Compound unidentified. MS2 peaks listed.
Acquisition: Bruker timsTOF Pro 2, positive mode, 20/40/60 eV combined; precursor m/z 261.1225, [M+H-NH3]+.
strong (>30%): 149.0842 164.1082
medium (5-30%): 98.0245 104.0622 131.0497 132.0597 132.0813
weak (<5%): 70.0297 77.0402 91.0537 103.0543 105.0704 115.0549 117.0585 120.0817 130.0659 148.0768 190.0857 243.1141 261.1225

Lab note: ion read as [M+H-NH3]+, so M = 261.1225 + 16.0193 = 277.1418 Da.
The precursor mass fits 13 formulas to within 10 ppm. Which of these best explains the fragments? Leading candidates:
C8H20N7O2P +0.6 ppm, 97%
C14H19N3O3 -3.1 ppm, 97%
C12H18F3N3O +5.7 ppm, 89%
C11H20FN3O4 -7.3 ppm, 88%
Tie-break: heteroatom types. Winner C14H19N3O3 (-3.1 ppm, RDBE 7); runner-up C8H20N7O2P needs more element kinds.
Top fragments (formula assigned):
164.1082 C10H14NO+, loss of C4H3NO2
149.0842 C9H11NO+, loss of C5H6NO2
148.0768 C9H10NO+, loss of C5H7NO2
132.0813 C9H10N+, loss of C5H7NO3
131.0497 C9H7O+, loss of C5H10N2O2
120.0817 C8H10N+, loss of C6H7NO3
117.0585 C8H7N+, loss of C6H10NO3
104.0622 C8H8+, loss of C6H9N2O3
98.0245 C4H4NO2+, loss of C10H13NO
Parts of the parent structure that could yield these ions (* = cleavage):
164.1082 *Nc1c(OC)ccc2c1CCC2
149.0842 *Nc1c(O*)ccc2c1CCC2
148.0768 *Nc1c(O*)ccc2c1CCC2
132.0813 *Nc1c(*)ccc2c1CCC2
Spectrum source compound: c1(NC(=O)CCNC(N)=O)c(OC)ccc2c1CCC2, C14H19N3O3.
